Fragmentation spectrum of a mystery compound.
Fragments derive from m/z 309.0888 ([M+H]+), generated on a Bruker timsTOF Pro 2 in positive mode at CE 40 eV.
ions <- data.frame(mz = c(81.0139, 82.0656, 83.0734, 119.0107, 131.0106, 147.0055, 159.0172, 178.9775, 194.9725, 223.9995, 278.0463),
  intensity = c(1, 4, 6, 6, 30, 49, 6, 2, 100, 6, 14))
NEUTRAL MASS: 308.0806
PRECURSOR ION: C12H16F3N2O2S+
FRAGMENTS: 278.0463 C11H11F3NO2S+; 194.9725 C6H2F3O2S+; 131.0106 C6H2F3+
NEUTRAL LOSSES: CH5N (methylamine) to 278.0463
FORMULA: C12H15F3N2O2S
RDBE: 5
GROUPS: secondary amine, sulfonamide, benzene ring, piperidine, aryl fluoride
SMILES: Fc1cc(F)c(S(=O)(=O)N2CCC(NC)CC2)cc1F
